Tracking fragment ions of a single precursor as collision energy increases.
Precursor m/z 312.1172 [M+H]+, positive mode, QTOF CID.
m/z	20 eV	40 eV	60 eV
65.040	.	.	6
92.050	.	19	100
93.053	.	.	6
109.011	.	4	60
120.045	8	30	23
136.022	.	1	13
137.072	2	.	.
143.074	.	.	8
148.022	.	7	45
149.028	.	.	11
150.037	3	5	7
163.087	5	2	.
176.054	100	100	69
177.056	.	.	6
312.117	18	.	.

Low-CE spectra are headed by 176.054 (C10H10NS+); high-CE spectra are headed by 92.050 (C6H6N+).
FRAGMENTS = 176.054 C10H10NS+, 148.022 C8H6NS+, 136.022 C7H6NS+, 120.045 C7H6NO+, 92.050 C6H6N+
FORMULA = C17H17N3OS
SMILES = Cc1ncccc1C(=O)NC(C)Cc1nc2ccccc2s1
NAME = N-[1-(1,3-benzothiazol-2-yl)propan-2-yl]-2-methylpyridine-3-carboxamide
